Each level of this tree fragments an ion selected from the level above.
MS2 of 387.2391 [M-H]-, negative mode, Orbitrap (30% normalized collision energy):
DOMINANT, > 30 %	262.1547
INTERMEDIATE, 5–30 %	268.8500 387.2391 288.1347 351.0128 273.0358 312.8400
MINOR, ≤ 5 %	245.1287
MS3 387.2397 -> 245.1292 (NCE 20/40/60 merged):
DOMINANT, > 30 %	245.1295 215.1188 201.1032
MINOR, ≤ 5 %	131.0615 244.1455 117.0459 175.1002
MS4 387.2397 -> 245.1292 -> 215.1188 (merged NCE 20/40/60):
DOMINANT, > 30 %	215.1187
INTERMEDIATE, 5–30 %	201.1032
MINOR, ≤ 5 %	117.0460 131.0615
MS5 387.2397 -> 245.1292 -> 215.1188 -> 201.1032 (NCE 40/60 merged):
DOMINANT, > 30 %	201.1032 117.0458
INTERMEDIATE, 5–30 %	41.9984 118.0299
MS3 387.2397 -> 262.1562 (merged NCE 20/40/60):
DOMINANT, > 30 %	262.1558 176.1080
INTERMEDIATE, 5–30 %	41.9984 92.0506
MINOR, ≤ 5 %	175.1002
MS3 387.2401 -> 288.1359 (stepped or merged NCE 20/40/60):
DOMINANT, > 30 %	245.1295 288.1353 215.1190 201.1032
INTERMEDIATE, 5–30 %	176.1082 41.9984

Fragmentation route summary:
C21H31N4O3- -(C7H14N2O)-> C14H17N2O2- -(CH2O)-> C13H15N2O- -(CH2)-> C12H13N2O-
C21H31N4O3- -(C7H11NO)-> C14H20N3O2-
C21H31N4O3- -(C6H13N)-> C15H18N3O3-
FORMULA	C21H32N4O3
SMILES	CC(C)(C)C(=O)Nc1ccc(C(=O)NCCNC(=O)NC2CCCCC2)cc1
NAME	N-(2-(3-cyclohexylureido)ethyl)-4-pivalamidobenzamide
